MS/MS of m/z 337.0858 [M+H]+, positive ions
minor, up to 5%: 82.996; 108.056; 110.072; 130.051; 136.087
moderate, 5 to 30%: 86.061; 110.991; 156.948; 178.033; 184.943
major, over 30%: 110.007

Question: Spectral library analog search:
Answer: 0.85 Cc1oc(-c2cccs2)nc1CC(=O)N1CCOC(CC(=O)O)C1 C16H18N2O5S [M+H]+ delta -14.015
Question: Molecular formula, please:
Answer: C15H16N2O5S
Question: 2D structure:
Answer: Cc1oc(-c2cccs2)nc1CC(=O)N1CCOC(C(=O)O)C1
Question: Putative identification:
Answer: 4-{2-[5-methyl-2-(thiophen-2-yl)-1,3-oxazol-4-yl]acetyl}morpholine-2-carboxylic acid
Question: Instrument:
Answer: Bruker timsTOF Pro 2
Question: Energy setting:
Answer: 60 eV
Question: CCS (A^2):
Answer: 174.8
